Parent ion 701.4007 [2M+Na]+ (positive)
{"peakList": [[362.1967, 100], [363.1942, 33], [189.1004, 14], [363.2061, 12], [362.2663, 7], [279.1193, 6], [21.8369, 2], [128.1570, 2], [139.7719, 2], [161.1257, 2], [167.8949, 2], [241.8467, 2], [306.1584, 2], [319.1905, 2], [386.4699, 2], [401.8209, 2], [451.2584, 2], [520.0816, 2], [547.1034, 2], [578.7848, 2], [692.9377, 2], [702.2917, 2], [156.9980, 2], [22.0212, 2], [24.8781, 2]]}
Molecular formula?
C19H25N5O
Which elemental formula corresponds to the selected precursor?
C38H50N10NaO2+
Please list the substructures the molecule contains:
amide; secondary amine; benzene ring; piperidine
Putative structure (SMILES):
Cc1c(C(=O)N(Cc2ccccc2)C2CC2)nnn1C1CCNCC1
Instrument:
Bruker timsTOF Pro 2
Collision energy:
60 eV
CCS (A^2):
276.3
